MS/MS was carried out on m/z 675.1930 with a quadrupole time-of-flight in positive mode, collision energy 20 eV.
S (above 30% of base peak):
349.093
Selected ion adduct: [2M+Na]+
Assigned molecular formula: C15H19ClN2O4
